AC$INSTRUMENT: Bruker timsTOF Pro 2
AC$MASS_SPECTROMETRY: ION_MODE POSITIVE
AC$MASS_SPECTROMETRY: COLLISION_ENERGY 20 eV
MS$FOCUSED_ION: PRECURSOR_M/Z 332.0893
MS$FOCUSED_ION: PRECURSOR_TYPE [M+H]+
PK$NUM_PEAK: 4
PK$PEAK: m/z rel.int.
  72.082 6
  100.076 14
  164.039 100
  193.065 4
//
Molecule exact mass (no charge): 331.0814
Which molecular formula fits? C10H16F3N3O4S
Top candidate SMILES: CC(C(=O)N(C)C)S(=O)(=O)N1CC(=O)N(CC(F)(F)F)C1
